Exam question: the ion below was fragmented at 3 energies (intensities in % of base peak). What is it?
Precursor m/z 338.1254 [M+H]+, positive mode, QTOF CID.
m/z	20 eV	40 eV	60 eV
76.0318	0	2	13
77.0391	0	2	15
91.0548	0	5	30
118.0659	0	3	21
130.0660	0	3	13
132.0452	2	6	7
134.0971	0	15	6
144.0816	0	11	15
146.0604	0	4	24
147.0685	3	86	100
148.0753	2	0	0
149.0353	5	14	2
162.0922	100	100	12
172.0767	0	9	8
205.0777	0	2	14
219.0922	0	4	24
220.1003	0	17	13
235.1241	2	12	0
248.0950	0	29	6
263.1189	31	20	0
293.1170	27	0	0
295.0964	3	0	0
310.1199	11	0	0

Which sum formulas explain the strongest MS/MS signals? 147.0685 C7H7N4+; 146.0604 C9H8NO+; 130.0660 C9H8N+; 118.0659 C8H8N+; 91.0548 C7H7+; 77.0391 C6H5+; 76.0318 C6H4+. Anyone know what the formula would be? C17H15N5O3. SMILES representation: Cc1cccc(N(C)C(=O)c2cn(-c3cccc([N+](=O)[O-])c3)nn2)c1.
